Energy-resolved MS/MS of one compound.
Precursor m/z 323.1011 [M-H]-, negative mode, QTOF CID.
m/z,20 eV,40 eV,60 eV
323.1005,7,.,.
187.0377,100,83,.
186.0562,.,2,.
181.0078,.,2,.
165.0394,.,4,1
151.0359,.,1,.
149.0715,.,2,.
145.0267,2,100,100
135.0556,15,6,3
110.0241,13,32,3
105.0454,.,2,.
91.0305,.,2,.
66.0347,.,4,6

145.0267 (C7H4F3-) becomes the base peak at high energy, while 187.0377 (C9H6F3O-) holds that role at low energy.
FORMULA: C16H15F3N2O2
SMILES: O=C(c1ccc[nH]1)N1CCOC(c2ccc(C(F)(F)F)cc2)C1
